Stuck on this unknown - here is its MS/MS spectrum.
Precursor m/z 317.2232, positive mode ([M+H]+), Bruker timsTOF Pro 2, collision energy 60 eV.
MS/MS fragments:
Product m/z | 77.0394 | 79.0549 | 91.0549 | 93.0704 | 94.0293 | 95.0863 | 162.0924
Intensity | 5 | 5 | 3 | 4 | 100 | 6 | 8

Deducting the [M+H]+ adduct from the precursor gives 317.2232 - 1.0073 = 316.2159 Da.
Of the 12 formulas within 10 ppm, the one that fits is C19H28N2O2 (+2.7 ppm, RDBE 7).
Fragment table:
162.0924 C10H12NO+, loss of C9H17NO
95.0863 C7H11+, loss of C12H18N2O2
94.0293 C5H4NO+, loss of C14H25NO
93.0704 C7H9+, loss of C12H20N2O2
91.0549 C7H7+, loss of C12H22N2O2
79.0549 C6H7+, loss of C13H22N2O2
77.0394 C6H5+, loss of C13H24N2O2
Portions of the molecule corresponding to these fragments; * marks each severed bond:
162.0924 *C(=O)c1cccn1C1CCCC1
94.0293 *C(=O)c1cccn1*
79.0549 *CC1(*)CCCC1
Solution: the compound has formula C19H28N2O2 and SMILES C1(n2cccc2C(=O)NC2CCOC3(CCCC3)C2)CCCC1.
